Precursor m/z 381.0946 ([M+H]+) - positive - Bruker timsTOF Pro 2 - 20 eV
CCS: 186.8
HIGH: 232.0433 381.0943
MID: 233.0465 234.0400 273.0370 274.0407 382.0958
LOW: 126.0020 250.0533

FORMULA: C17H20N2O4S2
GROUPS: amide, benzene ring, thiazole
SMILES: Cc1ccc(OCc2nc(C(=O)N(C)C3CCS(=O)(=O)C3)cs2)cc1
